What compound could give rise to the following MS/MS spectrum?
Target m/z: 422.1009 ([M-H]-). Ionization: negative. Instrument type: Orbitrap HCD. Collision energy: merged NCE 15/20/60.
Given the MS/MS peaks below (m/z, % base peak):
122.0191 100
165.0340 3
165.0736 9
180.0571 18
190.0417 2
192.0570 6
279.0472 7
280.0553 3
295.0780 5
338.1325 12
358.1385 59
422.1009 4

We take [M-H]-, so the intact neutral weighs 422.1009 + 1.0073 = 423.1082 Da.
Mass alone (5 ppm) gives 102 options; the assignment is C19H22FN3O3S2, error -1.1 ppm, RDBE 10.
Annotated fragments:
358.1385 C19H21FN3OS-, loss of sulfur dioxide (O2S)
338.1325 C19H20N3OS-, loss of FHO2S
165.0736 C10H13S-, loss of C9H8FN3O3S
Here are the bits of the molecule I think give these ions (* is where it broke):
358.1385 *N(C)c1cc(F)c(NC(=O)Cc2ccc(SC(C)C)cc2)cc1N(*)C
165.0736 *Cc1ccc(SC(C)C)cc1
The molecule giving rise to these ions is CC(C)Sc1ccc(CC(=O)Nc2cc3c(cc2F)N(C)S(=O)(=O)N3C)cc1 (C19H22FN3O3S2).
